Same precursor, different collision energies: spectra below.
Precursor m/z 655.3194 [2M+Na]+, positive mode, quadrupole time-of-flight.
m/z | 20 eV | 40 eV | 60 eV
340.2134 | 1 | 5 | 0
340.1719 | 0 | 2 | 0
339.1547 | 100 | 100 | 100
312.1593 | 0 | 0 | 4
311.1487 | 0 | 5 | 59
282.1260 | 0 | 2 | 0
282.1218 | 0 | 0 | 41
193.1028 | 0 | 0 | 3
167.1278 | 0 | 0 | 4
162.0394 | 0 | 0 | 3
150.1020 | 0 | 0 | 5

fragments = 339.1547 C15H20N6NaO2+
formula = C15H20N6O2
smiles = Cn1nnc(CNC(=O)N2Cc3ccccc3OC(C)(C)C2)n1
